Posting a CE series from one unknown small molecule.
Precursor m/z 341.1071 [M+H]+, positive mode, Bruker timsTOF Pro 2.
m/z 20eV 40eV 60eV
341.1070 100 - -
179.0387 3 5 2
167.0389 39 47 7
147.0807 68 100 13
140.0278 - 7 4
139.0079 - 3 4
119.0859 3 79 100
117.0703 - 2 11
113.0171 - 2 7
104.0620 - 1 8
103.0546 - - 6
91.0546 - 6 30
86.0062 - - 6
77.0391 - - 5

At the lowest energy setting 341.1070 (C17H17N4O2S+) is the base peak; at the highest, 119.0859 (C9H11+) is.
Question: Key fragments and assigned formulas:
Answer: 167.0389 C6H7N4S+; 147.0807 C10H11O+; 119.0859 C9H11+; 117.0703 C9H9+; 91.0546 C7H7+
Question: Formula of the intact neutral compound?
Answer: C17H16N4O2S
Question: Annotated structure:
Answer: Cc1cc2c(cc1C)C(C(=O)Nc1nc3n(c1C#N)CCS3)CO2
